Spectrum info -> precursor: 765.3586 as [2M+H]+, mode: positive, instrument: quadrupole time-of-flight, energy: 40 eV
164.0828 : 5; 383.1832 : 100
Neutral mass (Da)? 382.1753. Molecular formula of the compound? C19H22N6O3. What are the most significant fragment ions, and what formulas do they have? 383.1832 C19H23N6O3+; 164.0828 C8H10N3O+. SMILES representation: Cn1cc(N2CCC(NC(=O)c3cccc(C(=O)N4CCCC4)n3)C2=O)cn1.
